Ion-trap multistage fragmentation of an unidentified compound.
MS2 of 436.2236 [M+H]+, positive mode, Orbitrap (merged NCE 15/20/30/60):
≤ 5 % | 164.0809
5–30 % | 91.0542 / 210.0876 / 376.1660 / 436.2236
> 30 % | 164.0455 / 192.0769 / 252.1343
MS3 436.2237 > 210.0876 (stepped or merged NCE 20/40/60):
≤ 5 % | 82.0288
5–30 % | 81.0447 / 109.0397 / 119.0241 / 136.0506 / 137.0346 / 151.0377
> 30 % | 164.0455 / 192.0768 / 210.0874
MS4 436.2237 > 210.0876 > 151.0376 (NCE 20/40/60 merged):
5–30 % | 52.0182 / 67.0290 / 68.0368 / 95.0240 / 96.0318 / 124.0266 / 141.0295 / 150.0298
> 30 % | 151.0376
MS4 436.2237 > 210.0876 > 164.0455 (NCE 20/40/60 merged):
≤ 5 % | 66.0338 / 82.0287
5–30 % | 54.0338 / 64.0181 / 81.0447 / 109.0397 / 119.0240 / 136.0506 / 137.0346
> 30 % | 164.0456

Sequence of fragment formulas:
C25H30N3O4+ -(C16H18O)-> C9H12N3O3+ -(C3H7O)-> C6H5N3O2+
C25H30N3O4+ -(C16H18O)-> C9H12N3O3+ -(C2H6O)-> C7H6N3O2+
What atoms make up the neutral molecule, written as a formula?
C25H29N3O4
SMILES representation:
CC(C)OCCCN1CC2=C(C1=O)C(c1ccc(OCc3ccccc3)cc1)NC(=O)N2
